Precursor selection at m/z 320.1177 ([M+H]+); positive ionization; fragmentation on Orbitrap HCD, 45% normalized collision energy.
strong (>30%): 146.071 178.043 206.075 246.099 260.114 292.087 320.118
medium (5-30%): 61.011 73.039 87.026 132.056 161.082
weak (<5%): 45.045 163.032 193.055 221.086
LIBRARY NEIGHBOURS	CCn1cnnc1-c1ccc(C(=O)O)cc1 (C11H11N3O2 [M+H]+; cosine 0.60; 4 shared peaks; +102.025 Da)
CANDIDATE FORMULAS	C14H23ClNO3P (0.0 ppm), C14H17N5O2S (+0.4 ppm), C11H21ClF3N3S (+2.3 ppm), C12H22N3O3PS (-4.8 ppm); 28 CHNOPSFCl formulas within 5 ppm
FORMULA	C14H17N5O2S
RDBE	9
GROUPS	amide; thioether; pyridine
SMILES	CC(=O)NCc1nc(-c2ccc(N3CCSCC3)nc2)no1
NAME	N-({3-[6-(THIOMORPHOLIN-4-YL)PYRIDIN-3-YL]-1,2,4-OXADIAZOL-5-YL}METHYL)ACETAMIDE
